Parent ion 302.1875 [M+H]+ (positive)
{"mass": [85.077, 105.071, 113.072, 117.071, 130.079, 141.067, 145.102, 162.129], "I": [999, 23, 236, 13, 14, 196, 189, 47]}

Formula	C17H23N3O2
Precursor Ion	C17H24N3O2+
Smiles	Cc1ccccc1C1CCCN1C(=O)CN1CCNCC1=O
Instrument	Bruker timsTOF Pro 2
Collision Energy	40 eV
